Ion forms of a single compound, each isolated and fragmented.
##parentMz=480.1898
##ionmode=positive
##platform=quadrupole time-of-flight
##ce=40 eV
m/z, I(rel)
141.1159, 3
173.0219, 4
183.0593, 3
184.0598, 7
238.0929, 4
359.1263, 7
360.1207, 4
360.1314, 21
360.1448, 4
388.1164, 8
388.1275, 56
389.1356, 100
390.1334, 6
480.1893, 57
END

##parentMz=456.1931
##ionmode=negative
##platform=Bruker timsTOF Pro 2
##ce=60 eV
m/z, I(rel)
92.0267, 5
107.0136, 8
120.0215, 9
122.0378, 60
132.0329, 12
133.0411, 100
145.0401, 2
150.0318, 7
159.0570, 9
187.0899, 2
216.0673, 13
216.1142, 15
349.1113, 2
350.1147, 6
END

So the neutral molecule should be 457.2006 from 480.1898 as [M+Na]+; 457.2004 from 456.1931 as [M-H]-.
Q: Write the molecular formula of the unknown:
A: C27H27N3O4
Q: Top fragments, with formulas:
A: from the [M-H]- precursor, 350.1147 C19H16N3O4-, 216.1142 C12H14N3O-, 159.0570 C9H7N2O-, 133.0411 C7H5N2O-, 132.0329 C7H4N2O-
Q: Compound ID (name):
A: 1-{1-[4-(benzyloxy)-3-methoxybenzoyl]piperidin-4-yl}-2,3-dihydro-1H-1,3-benzodiazol-2-one
Q: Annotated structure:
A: COc1cc(C(=O)N2CCC(n3c(=O)[nH]c4ccccc43)CC2)ccc1OCc1ccccc1
